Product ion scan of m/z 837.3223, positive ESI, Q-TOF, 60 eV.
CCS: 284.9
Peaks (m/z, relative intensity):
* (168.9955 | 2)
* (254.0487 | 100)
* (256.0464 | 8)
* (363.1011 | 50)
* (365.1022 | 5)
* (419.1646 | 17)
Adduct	[2M+H]+
Formula	C21H26N2O5S
Rdbe	10
Smiles	CC(C)(C)c1ccc(O)c(NC(=O)c2cccc(S(=O)(=O)N3CCOCC3)c2)c1
Name	N-(5-tert-butyl-2-hydroxyphenyl)-3-(morpholine-4-sulfonyl)benzamide
